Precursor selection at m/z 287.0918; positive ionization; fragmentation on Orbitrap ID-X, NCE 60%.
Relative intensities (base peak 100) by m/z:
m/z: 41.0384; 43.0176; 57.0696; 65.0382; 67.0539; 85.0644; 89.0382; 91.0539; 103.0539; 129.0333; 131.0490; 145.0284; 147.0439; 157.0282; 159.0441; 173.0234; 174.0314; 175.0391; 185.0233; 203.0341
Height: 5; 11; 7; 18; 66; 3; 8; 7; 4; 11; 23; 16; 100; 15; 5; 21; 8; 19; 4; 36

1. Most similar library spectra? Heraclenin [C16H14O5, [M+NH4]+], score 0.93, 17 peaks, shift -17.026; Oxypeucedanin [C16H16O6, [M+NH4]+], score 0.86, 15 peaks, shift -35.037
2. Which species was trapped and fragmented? [M+H-H2O]+
3. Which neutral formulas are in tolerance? C16H16O6 (+1.3 ppm), C17H20OS2 (-1.5 ppm), C9H22ClFN4S2 (-2.5 ppm), C11H17ClN4O4 (+4.1 ppm); 29 CHNOPSFCl formulas within 5 ppm
4. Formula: C16H16O6
5. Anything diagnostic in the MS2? 57.0696 = butyl cation
6. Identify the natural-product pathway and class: Shikimates and Phenylpropanoids; Coumarins; Furocoumarins
7. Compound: Heraclenol
8. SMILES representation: CC(C)(O)C(O)COc1c2occc2cc2ccc(=O)oc12
